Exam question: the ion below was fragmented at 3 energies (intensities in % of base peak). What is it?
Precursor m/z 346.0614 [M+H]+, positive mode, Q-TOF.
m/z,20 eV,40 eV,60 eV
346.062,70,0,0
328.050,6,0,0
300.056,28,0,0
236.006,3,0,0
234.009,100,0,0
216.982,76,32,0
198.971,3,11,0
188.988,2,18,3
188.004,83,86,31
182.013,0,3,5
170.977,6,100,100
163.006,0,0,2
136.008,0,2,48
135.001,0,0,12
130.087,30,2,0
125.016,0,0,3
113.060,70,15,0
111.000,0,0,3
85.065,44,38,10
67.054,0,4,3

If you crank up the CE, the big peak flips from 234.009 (C9H10Cl2NO2+) to 170.977 (C8H5Cl2+).
{"fragments": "300.056 C14H16Cl2NO2+, 234.009 C9H10Cl2NO2+, 216.982 C9H7Cl2O2+, 198.971 C9H5Cl2O+, 188.988 C8H7Cl2O+, 188.004 C8H8Cl2N+, 170.977 C8H5Cl2+, 136.008 C8H5Cl+", "formula": "C15H17Cl2NO4", "smiles": "CC(NC(=O)C1CCCOC1)(C(=O)O)c1ccc(Cl)c(Cl)c1"}
